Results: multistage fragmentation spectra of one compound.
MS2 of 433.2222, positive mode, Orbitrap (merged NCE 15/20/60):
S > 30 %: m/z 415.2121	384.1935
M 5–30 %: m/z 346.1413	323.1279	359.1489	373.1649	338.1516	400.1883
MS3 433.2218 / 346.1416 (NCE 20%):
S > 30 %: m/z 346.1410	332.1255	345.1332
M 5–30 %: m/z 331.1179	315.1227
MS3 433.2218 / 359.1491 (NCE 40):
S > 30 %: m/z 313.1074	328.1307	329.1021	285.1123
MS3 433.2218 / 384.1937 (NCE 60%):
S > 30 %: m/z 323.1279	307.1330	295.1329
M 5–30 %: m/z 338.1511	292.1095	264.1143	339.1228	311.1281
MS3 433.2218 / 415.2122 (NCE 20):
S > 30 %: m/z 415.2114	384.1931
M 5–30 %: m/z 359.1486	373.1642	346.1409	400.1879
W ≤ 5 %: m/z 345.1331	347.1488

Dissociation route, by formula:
C24H33O7+, minus C5H11O gives C19H22O6+
C24H33O7+, minus C4H10O gives C20H23O6+
C24H33O7+, minus CH5O2 gives C23H28O5+
C24H33O7+, minus H2O gives C24H31O6+
{"adduct": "[M+H]+", "formula": "C24H32O7", "class": "Hydrolyzable tannins", "np_class": "Shikimates and Phenylpropanoids; Lignans; Dibenzocyclooctadienes lignans", "smiles": "COc1cc2c(c(OC)c1OC)-c1c(cc(OC)c(OC)c1OC)CC(C)(O)C(C)C2", "name": "Schisandrin"}
